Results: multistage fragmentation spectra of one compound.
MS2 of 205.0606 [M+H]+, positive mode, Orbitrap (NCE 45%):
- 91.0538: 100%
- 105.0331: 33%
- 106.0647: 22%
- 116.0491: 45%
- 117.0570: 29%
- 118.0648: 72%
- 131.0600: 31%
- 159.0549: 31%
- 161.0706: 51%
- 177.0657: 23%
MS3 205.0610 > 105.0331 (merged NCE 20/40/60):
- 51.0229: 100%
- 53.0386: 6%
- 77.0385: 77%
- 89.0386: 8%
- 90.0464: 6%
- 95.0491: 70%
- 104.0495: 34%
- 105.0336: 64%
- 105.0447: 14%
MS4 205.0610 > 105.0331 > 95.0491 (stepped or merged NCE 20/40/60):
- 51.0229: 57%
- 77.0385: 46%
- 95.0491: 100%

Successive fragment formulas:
C10H9N2O3+ -(C3H4N2O2)-> C7H5O+
Q: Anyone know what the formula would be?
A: C10H8N2O3
Q: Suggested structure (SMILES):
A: O=C(O)c1ccc(-n2cc[nH]c2=O)cc1
Q: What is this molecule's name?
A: 4-(2-oxo-2,3-dihydro-1H-imidazol-1-yl)benzoic acid
